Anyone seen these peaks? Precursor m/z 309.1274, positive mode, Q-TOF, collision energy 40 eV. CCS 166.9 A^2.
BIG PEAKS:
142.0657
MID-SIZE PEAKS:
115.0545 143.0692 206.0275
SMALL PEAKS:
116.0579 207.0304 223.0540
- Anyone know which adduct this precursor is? [M+H]+
- Based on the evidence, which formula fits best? C15H20N2O3S
- Structure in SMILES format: CCC(CCO)NS(=O)(=O)c1cccc2ccc(C)nc12
- Common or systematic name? N-(1-hydroxypentan-3-yl)-2-methylquinoline-8-sulfonamide
